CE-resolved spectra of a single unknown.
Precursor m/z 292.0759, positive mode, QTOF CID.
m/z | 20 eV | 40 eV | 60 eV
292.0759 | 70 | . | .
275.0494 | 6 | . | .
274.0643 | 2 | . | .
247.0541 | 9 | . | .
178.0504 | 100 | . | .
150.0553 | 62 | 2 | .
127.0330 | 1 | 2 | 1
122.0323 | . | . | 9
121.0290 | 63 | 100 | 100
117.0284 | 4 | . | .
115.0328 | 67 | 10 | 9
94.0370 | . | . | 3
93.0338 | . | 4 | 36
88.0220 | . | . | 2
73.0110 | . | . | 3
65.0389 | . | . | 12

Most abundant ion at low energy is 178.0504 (C9H8NO3+); at high energy it is 121.0290 (C7H5O2+).
{"adduct": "[M+H]+", "fragments": "178.0504 C9H8NO3+, 150.0553 C8H8NO2+, 121.0290 C7H5O2+, 115.0328 C4H7N2S+, 93.0338 C6H5O+, 65.0389 C5H5+", "formula": "C13H13N3O3S", "name": "2-(carbamoylmethoxy)-N-(4-methyl-1,3-thiazol-2-yl)benzamide", "smiles": "Cc1csc(NC(=O)c2ccccc2OCC(N)=O)n1"}
